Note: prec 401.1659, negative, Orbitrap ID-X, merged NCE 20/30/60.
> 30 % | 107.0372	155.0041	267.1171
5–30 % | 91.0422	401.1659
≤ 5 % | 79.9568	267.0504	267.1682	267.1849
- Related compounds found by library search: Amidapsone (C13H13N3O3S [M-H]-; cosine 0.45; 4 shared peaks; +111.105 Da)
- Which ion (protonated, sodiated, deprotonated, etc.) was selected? [M-H]-
- Composition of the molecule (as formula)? C20H26N4O3S
- Interpreted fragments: 267.1171 C13H19N2O2S-; 91.0422 C6H5N-
- From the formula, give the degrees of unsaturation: 10
- Putative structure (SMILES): CC1CC(C)CN(S(=O)(=O)c2ccc(NC(=O)NCc3cccnc3)cc2)C1
